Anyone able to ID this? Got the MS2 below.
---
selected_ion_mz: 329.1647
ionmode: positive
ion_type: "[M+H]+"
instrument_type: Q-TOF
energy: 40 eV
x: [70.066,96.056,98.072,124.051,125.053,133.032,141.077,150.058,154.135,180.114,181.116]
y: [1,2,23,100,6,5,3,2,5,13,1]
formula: C14H24N4O3S
groups: urea; pyrazole
smiles: CCC(C)n1nc(NC(=O)NC2(C)CCS(=O)(=O)C2)cc1C
